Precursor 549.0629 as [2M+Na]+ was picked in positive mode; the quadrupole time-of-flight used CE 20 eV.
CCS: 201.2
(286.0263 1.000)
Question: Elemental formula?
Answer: C11H9N3O3S
Question: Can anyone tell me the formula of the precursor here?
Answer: C22H18N6NaO6S2+
